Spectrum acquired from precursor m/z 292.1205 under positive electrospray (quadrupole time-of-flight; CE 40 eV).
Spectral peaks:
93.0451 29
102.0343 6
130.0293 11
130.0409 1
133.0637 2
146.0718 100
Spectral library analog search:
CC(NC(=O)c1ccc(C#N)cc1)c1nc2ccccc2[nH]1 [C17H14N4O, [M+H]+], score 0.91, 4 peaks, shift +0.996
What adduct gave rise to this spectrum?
[M+H]+
MONOISOTOPIC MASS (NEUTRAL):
291.1120
Determine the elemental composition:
C16H13N5O
Main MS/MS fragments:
146.0718 C8H8N3+, 130.0293 C8H4NO+, 102.0343 C7H4N+
Translate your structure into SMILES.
N#Cc1cccc(C(=O)NCCc2nnc3ccccn23)c1
